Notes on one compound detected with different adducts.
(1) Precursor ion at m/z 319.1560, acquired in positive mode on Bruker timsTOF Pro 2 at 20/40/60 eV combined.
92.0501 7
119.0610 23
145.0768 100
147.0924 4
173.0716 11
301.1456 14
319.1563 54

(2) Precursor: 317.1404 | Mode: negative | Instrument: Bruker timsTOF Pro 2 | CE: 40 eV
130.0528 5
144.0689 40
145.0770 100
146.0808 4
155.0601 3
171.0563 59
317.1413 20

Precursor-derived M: 318.1487 from 319.1560 as [M+H]+, 318.1477 from 317.1404 as [M-H]-.
Question: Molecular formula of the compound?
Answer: C19H18N4O
Question: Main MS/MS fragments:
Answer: from the [M-H]- precursor, 171.0563 C10H7N2O-, 145.0770 C9H9N2-, 144.0689 C9H8N2-, 130.0528 C8H6N2-
Question: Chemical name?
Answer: N-(2-methyl-1H-indol-5-yl)-2-{8-methylimidazo[1,2-a]pyridin-2-yl}acetamide
Question: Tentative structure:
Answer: Cc1cc2cc(NC(=O)Cc3cn4cccc(C)c4n3)ccc2[nH]1
